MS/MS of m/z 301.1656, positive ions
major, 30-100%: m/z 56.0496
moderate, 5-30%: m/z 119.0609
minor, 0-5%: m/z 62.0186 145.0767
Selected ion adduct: [M+H]+
From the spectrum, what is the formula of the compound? C16H20N4O2
Annotate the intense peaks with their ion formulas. 145.0767 C9H9N2+, 119.0609 C7H7N2+, 56.0496 C3H6N+
SMILES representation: O=C(NC1CCOCC1)N1CC(n2cnc3ccccc32)C1
MS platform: Orbitrap ID-X
Energy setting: NCE 60%
